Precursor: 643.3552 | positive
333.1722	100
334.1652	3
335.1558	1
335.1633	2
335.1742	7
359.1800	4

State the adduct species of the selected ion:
[2M+Na]+
MONOISOTOPIC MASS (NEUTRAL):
310.1827
Which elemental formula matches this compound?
C15H26N4OS
Annotated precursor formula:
C30H52N8NaO2S2+
Instrument:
Bruker timsTOF Pro 2
Energy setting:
60 eV
CCS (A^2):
260.4
